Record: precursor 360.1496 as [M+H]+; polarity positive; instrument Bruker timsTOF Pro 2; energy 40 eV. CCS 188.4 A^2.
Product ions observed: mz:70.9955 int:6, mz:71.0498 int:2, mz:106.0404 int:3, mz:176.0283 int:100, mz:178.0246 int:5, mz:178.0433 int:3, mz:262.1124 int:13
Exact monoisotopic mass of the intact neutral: 359.1416
Which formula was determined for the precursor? C17H22N5O2S+
List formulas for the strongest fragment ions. 262.1124 C12H16N5S+; 176.0283 C8H6N3S+
m/z 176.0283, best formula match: C8H6N3S+
Determine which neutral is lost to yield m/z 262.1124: C5H6O2
Candidate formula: C17H21N5O2S
What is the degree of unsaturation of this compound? 10
Which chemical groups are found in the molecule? amide; tertiary amine; piperazine; thiazole; pyrimidine
Molecular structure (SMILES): O=C(C1CCCO1)N1CCN(Cc2csc(-c3ncccn3)n2)CC1
State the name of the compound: 2-(4-{[4-(oxolane-2-carbonyl)piperazin-1-yl]methyl}-1,3-thiazol-2-yl)pyrimidine
